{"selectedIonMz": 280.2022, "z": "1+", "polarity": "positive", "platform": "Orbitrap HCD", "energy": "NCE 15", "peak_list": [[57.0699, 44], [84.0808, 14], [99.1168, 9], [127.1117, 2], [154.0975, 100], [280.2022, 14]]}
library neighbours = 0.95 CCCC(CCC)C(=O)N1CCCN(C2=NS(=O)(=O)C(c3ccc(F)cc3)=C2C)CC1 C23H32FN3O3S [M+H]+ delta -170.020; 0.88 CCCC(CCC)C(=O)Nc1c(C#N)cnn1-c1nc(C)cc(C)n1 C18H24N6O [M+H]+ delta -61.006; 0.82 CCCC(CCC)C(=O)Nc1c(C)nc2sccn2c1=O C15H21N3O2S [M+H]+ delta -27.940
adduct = [M+H]+
formula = C15H25N3O2
smiles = CCCC(C(=O)N1CCCCC1c1ncon1)C(C)C
